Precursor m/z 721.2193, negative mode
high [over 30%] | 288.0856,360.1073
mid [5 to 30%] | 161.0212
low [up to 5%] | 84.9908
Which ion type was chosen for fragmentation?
[2M-H]-
Formula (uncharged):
C16H18F3NO5
Annotate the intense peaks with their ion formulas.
288.0856 C13H13F3NO3-
Double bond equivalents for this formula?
7
Structure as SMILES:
O=C(O)CCN(C(=O)c1ccc(OC(F)(F)F)cc1)C1CCOCC1
Which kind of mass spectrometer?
Bruker timsTOF Pro 2
CE:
20/40/60 eV combined
Collision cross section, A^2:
258.6
